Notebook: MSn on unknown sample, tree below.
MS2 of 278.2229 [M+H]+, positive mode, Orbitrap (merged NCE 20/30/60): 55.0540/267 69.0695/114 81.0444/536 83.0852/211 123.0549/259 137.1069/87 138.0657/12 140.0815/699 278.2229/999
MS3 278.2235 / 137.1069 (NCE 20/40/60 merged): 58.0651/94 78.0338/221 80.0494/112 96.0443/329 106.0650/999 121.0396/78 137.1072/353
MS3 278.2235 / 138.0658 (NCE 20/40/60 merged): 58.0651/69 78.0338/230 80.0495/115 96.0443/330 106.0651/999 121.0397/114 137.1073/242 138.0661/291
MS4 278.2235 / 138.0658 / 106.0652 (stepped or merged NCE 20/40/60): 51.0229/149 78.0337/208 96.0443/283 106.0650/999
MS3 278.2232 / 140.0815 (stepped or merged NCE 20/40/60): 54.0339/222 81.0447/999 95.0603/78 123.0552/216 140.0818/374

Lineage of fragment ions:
C16H28N3O+, minus C10H20 gives C6H8N3O+
C16H28N3O+, minus C10H18 gives C6H10N3O+
{"formula": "C16H27N3O", "name": "3-(1H-PYRAZOL-4-YL)-N-(3,3,5,5-TETRAMETHYLCYCLOHEXYL)PROPANAMIDE", "smiles": "C1(C)(C)CC(NC(=O)CCc2cn[nH]c2)CC(C)(C)C1"}
